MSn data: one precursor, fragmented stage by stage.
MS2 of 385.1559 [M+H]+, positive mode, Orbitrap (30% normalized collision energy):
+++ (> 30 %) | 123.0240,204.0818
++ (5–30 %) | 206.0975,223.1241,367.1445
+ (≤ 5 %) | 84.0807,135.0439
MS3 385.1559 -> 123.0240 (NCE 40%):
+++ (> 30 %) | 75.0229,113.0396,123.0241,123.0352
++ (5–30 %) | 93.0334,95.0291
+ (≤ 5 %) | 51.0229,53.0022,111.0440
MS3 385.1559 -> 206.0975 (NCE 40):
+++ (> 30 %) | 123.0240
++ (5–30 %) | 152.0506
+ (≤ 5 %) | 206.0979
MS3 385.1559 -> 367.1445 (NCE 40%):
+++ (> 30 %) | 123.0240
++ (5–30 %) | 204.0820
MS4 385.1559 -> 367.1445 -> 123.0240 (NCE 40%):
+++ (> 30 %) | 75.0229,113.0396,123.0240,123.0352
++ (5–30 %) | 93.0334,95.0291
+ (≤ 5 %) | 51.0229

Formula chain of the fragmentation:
C21H22FN2O4+ -(C14H18N2O3)-> C7H4FO+
C21H22FN2O4+ -(C9H9NO3)-> C12H13FNO+
C21H22FN2O4+ -(H2O)-> C21H20FN2O3+ -(C14H16N2O2)-> C7H4FO+
Formula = C21H21FN2O4
Smiles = O=C(Cc1cccc(C(=O)O)c1)NC1CCN(C(=O)c2ccccc2F)CC1
